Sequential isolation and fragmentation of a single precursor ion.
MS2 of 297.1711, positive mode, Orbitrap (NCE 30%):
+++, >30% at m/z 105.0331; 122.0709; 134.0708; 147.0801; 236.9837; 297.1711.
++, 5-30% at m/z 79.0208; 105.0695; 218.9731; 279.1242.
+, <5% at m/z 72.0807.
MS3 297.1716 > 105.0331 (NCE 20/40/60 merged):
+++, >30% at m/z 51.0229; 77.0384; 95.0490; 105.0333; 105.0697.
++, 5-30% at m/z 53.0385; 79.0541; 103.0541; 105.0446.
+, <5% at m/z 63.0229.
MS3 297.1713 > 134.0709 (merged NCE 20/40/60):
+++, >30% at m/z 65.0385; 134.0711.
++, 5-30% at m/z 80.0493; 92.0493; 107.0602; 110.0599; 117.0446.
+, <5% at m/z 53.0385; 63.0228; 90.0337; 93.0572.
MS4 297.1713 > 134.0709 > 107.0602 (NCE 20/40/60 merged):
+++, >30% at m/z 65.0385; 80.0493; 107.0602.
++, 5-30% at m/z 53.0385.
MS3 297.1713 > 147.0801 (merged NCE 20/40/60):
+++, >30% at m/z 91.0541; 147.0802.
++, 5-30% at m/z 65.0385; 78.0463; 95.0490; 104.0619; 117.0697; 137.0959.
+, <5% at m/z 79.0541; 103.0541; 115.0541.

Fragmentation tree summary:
C17H21N4O+ -(C10H16N4)-> C7H5O+
C17H21N4O+ -(C10H13NO)-> C7H8N3+ -(CHN)-> C6H7N2+
C17H21N4O+ -(C7H10N4)-> C10H11O+
adduct	[M+H]+
formula	C17H20N4O
smiles	CC(C)c1ccc(C(=O)N2CCc3nc(N)ncc3C2)cc1
